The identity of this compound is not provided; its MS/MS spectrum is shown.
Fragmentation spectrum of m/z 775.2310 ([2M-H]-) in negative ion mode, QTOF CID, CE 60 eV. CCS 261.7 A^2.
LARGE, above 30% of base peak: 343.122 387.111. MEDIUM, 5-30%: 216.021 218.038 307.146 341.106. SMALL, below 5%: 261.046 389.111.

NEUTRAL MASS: 388.1190
PRECURSOR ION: C40H41Cl2N4O8-
FRAGMENTS: 387.111 C20H20ClN2O4-; 343.122 C19H20ClN2O2-; 341.106 C19H18ClN2O2-
FORMULA: C20H21ClN2O4
RDBE: 11
GROUPS: carboxylic acid; amide; benzene ring; pyridine; piperidine; aryl chloride
SMILES: CC1CCC(C(=O)O)CN1C(=O)c1ccc(=O)n(Cc2ccccc2Cl)c1
